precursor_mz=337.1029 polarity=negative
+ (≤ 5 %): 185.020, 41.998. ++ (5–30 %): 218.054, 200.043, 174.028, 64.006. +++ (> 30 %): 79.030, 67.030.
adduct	[M-H]-
candidate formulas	C14H13F3N6O (-0.3 ppm), C13H24Cl2N4S (+0.9 ppm), C12H18N8S2 (+1.8 ppm), C14H21F2O5P (+2.1 ppm); 41 CHNOPSFCl formulas within 5 ppm
formula	C14H13F3N6O
smiles	C(Cn1cccn1)NC(=O)c1cnc2c(c1)c(C(F)(F)F)nn2C
instrument	Orbitrap ID-X
collision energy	60% (normalized)
